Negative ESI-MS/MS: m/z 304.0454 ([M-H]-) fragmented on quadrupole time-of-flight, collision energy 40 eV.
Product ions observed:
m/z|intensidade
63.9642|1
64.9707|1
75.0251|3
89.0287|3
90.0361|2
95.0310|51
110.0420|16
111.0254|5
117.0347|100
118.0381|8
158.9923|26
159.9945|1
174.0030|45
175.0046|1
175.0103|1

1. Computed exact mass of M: 305.0522
2. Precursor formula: C15H11FNO3S-
3. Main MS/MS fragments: 174.0030 C6H5FNO2S-, 158.9923 C6H4FO2S-, 117.0347 C8H5O-, 95.0310 C6H4F-
4. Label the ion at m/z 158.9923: C6H4FO2S-
5. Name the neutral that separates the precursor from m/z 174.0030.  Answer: C9H6O
6. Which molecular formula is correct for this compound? C15H12FNO3S
7. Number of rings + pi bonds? 10
8. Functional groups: sulfonamide, benzene ring, furan, aryl fluoride
9. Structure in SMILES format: O=S(=O)(NCc1cc2ccccc2o1)c1cccc(F)c1
